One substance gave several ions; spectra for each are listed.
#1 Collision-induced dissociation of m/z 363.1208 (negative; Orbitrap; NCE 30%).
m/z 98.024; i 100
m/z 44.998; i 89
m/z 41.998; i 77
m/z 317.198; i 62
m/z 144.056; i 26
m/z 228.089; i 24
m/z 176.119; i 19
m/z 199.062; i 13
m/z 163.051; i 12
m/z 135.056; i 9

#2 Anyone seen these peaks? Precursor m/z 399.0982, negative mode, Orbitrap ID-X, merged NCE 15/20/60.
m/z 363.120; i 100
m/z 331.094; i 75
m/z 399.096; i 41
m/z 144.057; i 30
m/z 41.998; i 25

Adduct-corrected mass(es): 364.1281 from 363.1208 as [M-H]-, 364.1288 from 399.0982 as [M+Cl]-.
What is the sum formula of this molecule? C18H16N6O3. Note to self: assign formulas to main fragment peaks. from the [M+Cl]- precursor, 363.120 C18H15N6O3-; 144.057 C8H6N3-; 41.998 CNO-. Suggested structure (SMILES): O=C(CCc1nc(-c2ccco2)no1)NCc1ccnc(-n2ccnc2)c1.
